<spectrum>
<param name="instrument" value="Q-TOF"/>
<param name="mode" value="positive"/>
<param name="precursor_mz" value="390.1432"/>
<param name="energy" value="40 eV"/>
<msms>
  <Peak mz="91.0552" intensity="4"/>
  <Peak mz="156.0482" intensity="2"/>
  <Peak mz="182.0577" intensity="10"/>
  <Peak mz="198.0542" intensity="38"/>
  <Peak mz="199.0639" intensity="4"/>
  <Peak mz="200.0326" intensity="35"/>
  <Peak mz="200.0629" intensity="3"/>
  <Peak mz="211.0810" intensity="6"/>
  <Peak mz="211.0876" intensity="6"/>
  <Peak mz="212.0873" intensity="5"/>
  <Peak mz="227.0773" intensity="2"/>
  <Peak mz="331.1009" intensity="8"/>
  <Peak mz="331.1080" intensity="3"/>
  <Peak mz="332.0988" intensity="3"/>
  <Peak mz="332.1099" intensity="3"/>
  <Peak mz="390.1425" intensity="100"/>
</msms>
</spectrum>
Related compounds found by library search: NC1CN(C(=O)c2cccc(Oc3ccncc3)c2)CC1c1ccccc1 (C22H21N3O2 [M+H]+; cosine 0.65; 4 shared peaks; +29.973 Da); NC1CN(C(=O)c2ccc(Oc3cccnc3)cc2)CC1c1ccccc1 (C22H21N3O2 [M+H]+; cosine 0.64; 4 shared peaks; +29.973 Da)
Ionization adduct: [M+Na]+
Q: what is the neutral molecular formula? C20H21N3O4
Which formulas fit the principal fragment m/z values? 200.0326 C9H7NNaO3+; 199.0639 C12H9NO2+; 198.0542 C12H8NO2+; 182.0577 C10H9NNaO+; 91.0552 C7H7+
SMILES: NC(=O)COc1ccccc1C(=O)N1CCN(C(=O)c2ccccc2)CC1
